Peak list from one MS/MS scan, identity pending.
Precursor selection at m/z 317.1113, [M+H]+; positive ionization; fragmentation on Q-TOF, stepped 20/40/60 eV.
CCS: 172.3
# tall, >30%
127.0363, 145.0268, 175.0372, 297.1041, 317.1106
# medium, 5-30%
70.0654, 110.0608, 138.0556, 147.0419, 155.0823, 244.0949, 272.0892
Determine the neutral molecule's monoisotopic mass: 316.1035. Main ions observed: 297.1041 C14H15F2N2O3+; 244.0949 C12H13F3NO+; 175.0372 C8H6F3O+; 147.0419 C7H6F3+; 145.0268 C7H4F3+. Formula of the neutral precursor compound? C14H15F3N2O3. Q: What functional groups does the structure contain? amide, benzene ring, pyrrolidine, trifluoromethyl. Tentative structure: C(Oc1ccc(C(F)(F)F)cc1)C(=O)N1CCC(C(N)=O)C1.
